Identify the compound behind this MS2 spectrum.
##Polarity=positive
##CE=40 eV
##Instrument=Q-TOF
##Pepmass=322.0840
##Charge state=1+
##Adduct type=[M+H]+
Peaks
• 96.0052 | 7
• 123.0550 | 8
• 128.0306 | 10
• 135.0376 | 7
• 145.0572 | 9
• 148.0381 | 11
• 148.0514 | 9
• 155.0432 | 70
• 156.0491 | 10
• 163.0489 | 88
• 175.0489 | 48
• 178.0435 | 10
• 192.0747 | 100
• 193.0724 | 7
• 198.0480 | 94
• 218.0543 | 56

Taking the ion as [M+H]+, the neutral mass is 322.0840 - 1.0073 = 321.0767 Da.
71 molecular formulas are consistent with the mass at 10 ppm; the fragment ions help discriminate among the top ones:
C12H14F3N3O2S +2.6 ppm, 100%
C12H17F2N3OS2 -4.3 ppm, 100%
C12H9F2N7O2 -5.8 ppm, 100%
Fragment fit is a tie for C12H14F3N3O2S and C12H9F2N7O2. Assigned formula C12H14F3N3O2S (+2.6 ppm, RDBE 6).
Main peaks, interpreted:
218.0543 C8H7F3N3O+, loss of C4H8OS
192.0747 C7H9F3N3+, loss of C5H6O2S
178.0435 C8H8N3S+, loss of C4H7F3O2
175.0489 C7H6F3N2+, loss of C5H9NO2S
163.0489 C6H6F3N2+, loss of C6H9NO2S
145.0572 C6H7F2N2+, loss of C6H8FNO2S
128.0306 C6H4F2N+, loss of C6H11FN2O2S
Candidate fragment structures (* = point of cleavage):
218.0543 *C(=O)N1CCc2[nH]nc(C(F)(F)F)c2C1
192.0747 *N1CCc2[nH]nc(C(F)(F)F)c2C1
175.0489 *CCc1[nH]nc(C(F)(F)F)c1C*
In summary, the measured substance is O=C(N1CCc2[nH]nc(C(F)(F)F)c2C1)C1(O)CCSC1, of composition C12H14F3N3O2S.
